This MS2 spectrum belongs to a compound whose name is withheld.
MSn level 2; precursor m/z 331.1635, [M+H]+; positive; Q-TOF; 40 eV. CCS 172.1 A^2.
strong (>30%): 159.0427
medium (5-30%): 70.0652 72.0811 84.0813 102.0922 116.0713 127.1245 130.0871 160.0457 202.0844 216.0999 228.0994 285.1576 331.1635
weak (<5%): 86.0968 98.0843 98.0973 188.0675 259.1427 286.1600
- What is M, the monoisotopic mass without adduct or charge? 330.1555
- Ion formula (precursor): C16H22F3N2O2+
- Assign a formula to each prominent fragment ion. 285.1576 C15H20F3N2+; 216.0999 C11H13F3N+; 202.0844 C10H11F3N+; 159.0427 C8H6F3+; 130.0871 C6H12NO2+; 116.0713 C5H10NO2+; 102.0922 C5H12NO+; 84.0813 C5H10N+
- Fragment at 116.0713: C5H10NO2+
- What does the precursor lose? CH2O2 (formic acid (or H2O + CO)) to 285.1576
- Anyone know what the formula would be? C16H21F3N2O2
- Sum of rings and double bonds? 6
- What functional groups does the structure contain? carboxylic acid, tertiary amine, benzene ring, trifluoromethyl
- Best-matching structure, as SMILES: CC(C(=O)O)N1CCCN(Cc2ccc(C(F)(F)F)cc2)CC1
- State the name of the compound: 2-(4-{[4-(trifluoromethyl)phenyl]methyl}-1,4-diazepan-1-yl)propanoic acid
